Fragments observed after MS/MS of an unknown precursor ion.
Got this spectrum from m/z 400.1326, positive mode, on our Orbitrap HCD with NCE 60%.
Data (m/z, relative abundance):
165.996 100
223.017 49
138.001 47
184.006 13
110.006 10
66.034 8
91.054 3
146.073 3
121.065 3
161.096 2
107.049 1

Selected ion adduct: [M+H]+
Precursor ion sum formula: C20H22N3O4S+
Interpreted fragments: 223.017 C9H7N2O3S+; 165.996 C7H4NO2S+; 66.034 C4H4N+
Determine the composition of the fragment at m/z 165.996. C7H4NO2S+
Marker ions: 91.054 = benzyl/tropylium
MolecularFormula: C20H21N3O4S
Candidate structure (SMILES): COc1ccc(C2CCCN2C(=O)c2cc3c(=O)n(C)c(=O)n(C)c3s2)cc1
